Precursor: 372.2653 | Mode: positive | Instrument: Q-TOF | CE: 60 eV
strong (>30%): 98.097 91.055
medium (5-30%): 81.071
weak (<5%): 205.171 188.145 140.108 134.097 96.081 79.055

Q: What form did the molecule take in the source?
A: [M+H]+
Q: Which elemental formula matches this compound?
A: C22H33N3O2
Q: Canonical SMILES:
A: CC(=O)NC1(C(=O)NCC2CCCN(Cc3ccccc3)C2)CCCCC1
